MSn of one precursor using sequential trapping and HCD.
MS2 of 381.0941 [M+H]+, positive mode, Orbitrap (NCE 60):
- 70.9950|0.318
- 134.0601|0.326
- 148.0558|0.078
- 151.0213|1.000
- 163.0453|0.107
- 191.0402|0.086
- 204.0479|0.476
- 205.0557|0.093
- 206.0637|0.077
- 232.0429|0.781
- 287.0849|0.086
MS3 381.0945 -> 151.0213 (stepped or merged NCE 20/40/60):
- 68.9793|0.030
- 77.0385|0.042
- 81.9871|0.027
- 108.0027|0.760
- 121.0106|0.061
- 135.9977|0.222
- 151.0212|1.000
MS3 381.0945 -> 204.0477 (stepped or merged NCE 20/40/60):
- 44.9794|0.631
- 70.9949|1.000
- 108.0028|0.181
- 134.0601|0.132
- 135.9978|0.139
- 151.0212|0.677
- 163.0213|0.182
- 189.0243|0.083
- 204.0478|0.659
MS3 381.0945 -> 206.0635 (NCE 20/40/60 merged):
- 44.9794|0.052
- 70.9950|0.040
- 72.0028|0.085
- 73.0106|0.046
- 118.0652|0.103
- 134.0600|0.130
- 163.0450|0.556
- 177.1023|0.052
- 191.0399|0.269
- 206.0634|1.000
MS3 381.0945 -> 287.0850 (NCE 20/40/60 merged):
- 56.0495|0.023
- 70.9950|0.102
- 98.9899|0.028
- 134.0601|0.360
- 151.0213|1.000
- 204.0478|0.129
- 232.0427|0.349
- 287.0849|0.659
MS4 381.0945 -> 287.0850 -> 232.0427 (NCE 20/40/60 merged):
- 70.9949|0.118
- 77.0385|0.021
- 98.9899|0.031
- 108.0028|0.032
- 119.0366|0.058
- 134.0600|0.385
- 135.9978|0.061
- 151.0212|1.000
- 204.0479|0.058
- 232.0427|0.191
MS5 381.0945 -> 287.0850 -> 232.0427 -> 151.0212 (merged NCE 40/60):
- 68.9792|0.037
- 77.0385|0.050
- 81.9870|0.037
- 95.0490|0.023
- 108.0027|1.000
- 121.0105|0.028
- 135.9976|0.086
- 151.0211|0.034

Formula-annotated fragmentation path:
C17H21N2O4S2+ -(C6H11NO3S)-> C11H10NOS+
C17H21N2O4S2+ -(C6H9NO3S)-> C11H12NOS+
C17H21N2O4S2+ -(C2H6O2S)-> C15H15N2O2S+ -(C3H5N)-> C12H10NO2S+
Question: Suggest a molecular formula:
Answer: C17H20N2O4S2
Question: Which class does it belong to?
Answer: Carboxylic acids and derivatives / Amino acids, peptides, and analogues
Question: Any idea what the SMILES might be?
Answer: COc1cccc(-c2nc(C)c(C(=O)NC(CCSC)C(=O)O)s2)c1
